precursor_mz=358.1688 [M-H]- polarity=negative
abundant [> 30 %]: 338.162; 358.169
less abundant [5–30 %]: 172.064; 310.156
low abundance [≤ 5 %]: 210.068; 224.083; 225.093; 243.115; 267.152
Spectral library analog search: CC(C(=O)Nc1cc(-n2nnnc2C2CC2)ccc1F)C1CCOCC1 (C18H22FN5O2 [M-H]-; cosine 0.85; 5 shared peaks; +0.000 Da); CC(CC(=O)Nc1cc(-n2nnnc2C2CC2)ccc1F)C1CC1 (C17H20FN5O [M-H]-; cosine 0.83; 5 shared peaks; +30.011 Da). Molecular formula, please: C18H22FN5O2. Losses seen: FH (hydrogen fluoride) to 338.162. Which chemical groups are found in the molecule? amide, benzene ring, aryl fluoride. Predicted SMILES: O=C(CCC1CCCOC1)Nc1cc(-n2nnnc2C2CC2)ccc1F. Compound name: N-[5-(5-cyclopropyl-1H-1,2,3,4-tetrazol-1-yl)-2-fluorophenyl]-3-(oxan-3-yl)propanamide. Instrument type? Bruker timsTOF Pro 2. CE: 20 eV. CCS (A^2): 198.0.
